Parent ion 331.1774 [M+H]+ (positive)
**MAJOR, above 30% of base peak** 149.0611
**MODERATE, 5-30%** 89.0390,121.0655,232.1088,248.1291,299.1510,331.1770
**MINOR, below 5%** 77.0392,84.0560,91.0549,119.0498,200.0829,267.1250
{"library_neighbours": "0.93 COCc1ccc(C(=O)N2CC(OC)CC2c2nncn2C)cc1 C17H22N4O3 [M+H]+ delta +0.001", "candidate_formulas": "C16H30Cl2F2 (+2.6 ppm), C17H22N4O3 (+2.8 ppm), C22H22N2O (-9.4 ppm); 37 CHNOPSFCl formulas within 10 ppm", "formula": "C17H22N4O3", "fragments": "149.0611 C9H9O2+; 121.0655 C8H9O+; 89.0390 C7H5+", "smiles": "COCc1cccc(C(=O)N2CC(OC)CC2c2nncn2C)c1", "name": "3-[(2S,4R)-4-methoxy-1-[3-(methoxymethyl)benzoyl]pyrrolidin-2-yl]-4-methyl-4H-1,2,4-triazole", "instrument": "Bruker timsTOF Pro 2", "collision_energy": "stepped 20/40/60 eV", "ccs": "181.6"}
